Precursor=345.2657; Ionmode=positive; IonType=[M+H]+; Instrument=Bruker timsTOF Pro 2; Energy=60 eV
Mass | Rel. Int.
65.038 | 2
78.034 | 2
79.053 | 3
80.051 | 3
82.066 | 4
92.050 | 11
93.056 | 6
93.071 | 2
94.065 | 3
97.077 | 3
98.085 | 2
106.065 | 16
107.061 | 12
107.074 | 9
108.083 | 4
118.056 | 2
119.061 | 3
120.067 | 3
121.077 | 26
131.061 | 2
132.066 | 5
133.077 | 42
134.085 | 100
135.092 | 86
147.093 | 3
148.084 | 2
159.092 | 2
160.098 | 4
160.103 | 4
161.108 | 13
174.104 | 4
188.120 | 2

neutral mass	344.2576
fragments	161.108 C10H13N2+; 135.092 C8H11N2+; 134.085 C8H10N2+; 133.077 C8H9N2+; 121.077 C7H9N2+; 107.061 C6H7N2+; 106.065 C7H8N+; 92.050 C6H6N+
formula	C20H32N4O
groups	secondary amine, tertiary amine, aniline nitrogen, pyridine, piperazine
smiles	CCOC1CC(NCc2ccc(N3CCN(C)CC3)nc2)C12CCC2
